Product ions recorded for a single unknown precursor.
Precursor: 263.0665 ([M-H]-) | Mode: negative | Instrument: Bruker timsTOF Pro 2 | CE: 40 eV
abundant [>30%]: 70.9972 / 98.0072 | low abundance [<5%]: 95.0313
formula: C13H13FN2OS
smiles: Cc1ncsc1C(=O)NC(C)c1ccc(F)cc1
